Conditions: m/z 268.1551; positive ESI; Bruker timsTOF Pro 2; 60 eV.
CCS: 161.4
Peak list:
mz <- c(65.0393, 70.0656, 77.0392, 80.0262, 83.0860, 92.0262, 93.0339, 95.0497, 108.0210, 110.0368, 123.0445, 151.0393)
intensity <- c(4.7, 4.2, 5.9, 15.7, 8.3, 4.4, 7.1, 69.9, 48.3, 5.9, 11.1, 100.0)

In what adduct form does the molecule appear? [M+H]+. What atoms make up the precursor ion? C14H22NO4+. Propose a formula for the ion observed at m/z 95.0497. C6H7O+. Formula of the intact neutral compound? C14H21NO4. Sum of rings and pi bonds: 5. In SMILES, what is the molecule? COc1ccc(C(=O)NC(C)(C)C(C)(C)O)c(O)c1.
